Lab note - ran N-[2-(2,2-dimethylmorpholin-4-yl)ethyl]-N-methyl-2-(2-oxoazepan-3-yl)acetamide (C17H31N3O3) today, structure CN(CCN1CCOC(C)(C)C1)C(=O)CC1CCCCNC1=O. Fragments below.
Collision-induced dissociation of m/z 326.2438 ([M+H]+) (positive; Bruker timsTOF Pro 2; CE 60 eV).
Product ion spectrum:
m/z	Intensity
82.065	386
84.081	622
98.097	340
100.076	579
114.092	465
126.092	1000
138.092	522
138.128	384
154.087	674
154.123	312
166.123	589
183.150	895
